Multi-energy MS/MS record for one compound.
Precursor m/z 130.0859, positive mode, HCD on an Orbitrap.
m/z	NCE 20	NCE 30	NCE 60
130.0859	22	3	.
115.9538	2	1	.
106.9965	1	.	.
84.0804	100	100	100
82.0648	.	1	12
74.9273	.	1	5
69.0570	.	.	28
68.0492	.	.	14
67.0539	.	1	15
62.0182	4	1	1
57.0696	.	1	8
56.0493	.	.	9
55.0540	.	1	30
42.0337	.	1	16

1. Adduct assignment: [M+H]+
2. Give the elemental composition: C6H11NO2
3. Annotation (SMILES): CC1CCNC1C(=O)O
